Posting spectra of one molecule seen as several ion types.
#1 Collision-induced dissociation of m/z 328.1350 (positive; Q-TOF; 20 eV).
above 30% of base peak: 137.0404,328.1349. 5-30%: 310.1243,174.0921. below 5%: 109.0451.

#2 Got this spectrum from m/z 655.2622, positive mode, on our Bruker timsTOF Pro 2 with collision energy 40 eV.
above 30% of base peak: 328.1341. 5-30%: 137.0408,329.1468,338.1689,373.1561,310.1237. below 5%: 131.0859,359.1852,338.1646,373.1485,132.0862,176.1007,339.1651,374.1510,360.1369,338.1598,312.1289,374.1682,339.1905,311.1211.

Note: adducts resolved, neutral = 327.1277 from 328.1350 as [M+H]+; 327.1275 from 655.2622 as [2M+H]+.
FORMULA: C19H18FNO3
FRAGMENTS: from the [M+H]+ precursor, 310.1243 C19H17FNO2+; 137.0404 C8H6FO+
SMILES: Cc1c(F)cccc1C(=O)N1CC(C(=O)O)C(c2ccccc2)C1
